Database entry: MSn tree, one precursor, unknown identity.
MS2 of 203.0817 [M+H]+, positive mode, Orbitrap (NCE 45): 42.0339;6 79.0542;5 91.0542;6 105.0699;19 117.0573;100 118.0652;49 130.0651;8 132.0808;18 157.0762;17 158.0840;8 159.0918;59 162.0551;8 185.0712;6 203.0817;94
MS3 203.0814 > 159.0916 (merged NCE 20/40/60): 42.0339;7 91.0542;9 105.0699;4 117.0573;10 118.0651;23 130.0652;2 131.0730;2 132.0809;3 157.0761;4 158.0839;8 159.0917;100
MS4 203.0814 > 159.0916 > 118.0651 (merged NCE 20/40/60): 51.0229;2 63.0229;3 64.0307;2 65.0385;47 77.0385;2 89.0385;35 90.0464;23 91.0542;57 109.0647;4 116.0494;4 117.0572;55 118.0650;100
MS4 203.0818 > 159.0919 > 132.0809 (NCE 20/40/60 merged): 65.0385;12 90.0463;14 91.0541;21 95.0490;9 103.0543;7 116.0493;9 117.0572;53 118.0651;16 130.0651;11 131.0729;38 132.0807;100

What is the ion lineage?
C11H11N2O2+ -(CO2)-> C10H11N2+ -(C2H3N)-> C8H8N+
C11H11N2O2+ -(CO2)-> C10H11N2+ -(CHN)-> C9H10N+
Question: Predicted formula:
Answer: C11H10N2O2
Question: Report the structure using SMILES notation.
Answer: c1cncn1-c1ccc(C(=O)O)c(C)c1
